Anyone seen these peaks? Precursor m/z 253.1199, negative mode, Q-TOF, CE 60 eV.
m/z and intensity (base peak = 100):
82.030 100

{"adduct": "[M-H]-", "candidate_formulas": "C12H18N2O4 (+2.0 ppm), C10H23FN2S2 (-5.9 ppm), C11H21F2O2P (+9.7 ppm); 15 CHNOPSFCl formulas within 10 ppm", "formula": "C12H18N2O4", "smiles": "CCC(CC)(CNC(=O)c1ocnc1C)C(=O)O"}
